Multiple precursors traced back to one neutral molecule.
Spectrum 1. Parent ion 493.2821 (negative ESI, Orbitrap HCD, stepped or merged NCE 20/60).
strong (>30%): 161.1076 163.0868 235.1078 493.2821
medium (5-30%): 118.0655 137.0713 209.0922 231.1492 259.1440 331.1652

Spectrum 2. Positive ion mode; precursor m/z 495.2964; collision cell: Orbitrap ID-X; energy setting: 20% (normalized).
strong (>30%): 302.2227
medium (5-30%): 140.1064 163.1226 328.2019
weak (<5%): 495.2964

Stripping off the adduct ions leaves 494.2894 from 493.2821 as [M-H]-; 494.2891 from 495.2964 as [M+H]+.
{"formula": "C28H38N4O4", "fragments": "from the [M+H]+ precursor, 328.2019 C19H26N3O2+, 302.2227 C18H28N3O+, 163.1226 C10H15N2+, 140.1064 C8H14NO+", "smiles": "c1(C)c(C(=O)N2CCC(C(C)C(=O)N3CCN(c4ccccc4)CC3)CC2)[nH]c(C)c1C(=O)OCC"}
